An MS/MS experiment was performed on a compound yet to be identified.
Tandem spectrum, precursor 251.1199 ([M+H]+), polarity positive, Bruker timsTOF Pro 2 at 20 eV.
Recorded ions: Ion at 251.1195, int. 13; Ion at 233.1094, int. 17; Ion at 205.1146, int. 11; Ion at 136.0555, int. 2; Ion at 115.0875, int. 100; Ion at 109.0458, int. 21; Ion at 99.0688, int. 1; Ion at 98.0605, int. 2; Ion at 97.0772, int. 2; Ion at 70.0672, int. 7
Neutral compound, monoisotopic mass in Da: 250.1118. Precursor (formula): C13H16FN2O2+. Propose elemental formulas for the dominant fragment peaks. 233.1094 C13H14FN2O+, 115.0875 C5H11N2O+, 109.0458 C7H6F+. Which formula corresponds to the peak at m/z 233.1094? C13H14FN2O+. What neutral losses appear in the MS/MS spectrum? H2O (water) to 233.1094. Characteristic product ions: 109.0458 = fluorobenzyl. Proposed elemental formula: C13H15FN2O2. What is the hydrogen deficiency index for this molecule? 7. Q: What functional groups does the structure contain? amide; lactam; benzene ring; aryl fluoride. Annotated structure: C1CNC(=O)C(NC(=O)Cc2ccccc2F)C1. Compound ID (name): 2-(2-fluorophenyl)-N-(2-oxopiperidin-3-yl)acetamide.
